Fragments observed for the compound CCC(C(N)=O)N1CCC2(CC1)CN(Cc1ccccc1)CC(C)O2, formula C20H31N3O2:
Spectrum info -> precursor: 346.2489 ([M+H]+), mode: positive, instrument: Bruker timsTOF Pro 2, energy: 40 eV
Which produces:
91.0546:100[C7H7+] 94.0656:12[C6H8N+] 95.0733:11[C6H9N+] 96.0813:17[C6H10N+] 98.0968:18[C6H12N+] 122.0969:7[C8H12N+] 124.1126:10[C8H14N+] 136.1125:97[C9H14N+] 138.1280:10[C9H16N+] 140.1074:28[C8H14NO+] 148.1124:9[C10H14N+] 169.1338:14[C9H17N2O+] 181.1340:45[C10H17N2O+] 183.1495:12[C10H19N2O+] 211.1807:14[C12H23N2O+] 216.1391:9[C14H18NO+] 230.1544:10[C15H20NO+] 255.1946:12[C13H25N3O2+] 301.2277:12[C19H29N2O+]
